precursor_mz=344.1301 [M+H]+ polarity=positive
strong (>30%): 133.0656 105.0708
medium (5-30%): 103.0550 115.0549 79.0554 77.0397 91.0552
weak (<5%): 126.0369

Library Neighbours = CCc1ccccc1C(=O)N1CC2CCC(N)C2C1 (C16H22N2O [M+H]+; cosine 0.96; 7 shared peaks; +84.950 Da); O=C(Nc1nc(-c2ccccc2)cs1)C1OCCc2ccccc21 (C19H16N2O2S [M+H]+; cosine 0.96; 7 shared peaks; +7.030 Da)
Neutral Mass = 343.1220
Formula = C19H18FNO4
Smiles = O=C(O)Cc1ccc(NC(=O)CC2OCCc3ccccc32)cc1F
Instrument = Bruker timsTOF Pro 2
Collision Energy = 60 eV
Ccs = 183.1
